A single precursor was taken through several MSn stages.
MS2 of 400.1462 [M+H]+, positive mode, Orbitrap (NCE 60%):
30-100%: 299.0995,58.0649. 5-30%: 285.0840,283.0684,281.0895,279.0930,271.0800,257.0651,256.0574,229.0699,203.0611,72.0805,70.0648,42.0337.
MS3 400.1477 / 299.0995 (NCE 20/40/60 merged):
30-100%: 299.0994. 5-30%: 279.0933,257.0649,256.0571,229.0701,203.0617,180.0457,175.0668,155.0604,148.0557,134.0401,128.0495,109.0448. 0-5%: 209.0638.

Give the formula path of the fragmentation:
C21H20F2N3O3+, minus C4H7NO2 gives C17H13F2N2O+
formula: C21H19F2N3O3
class: Phenylquinolines
smiles: CN1CCN(c2cc3c(cc2F)c(=O)c(C(=O)O)cn3-c2ccc(F)cc2)CC1
name: Difloxacin
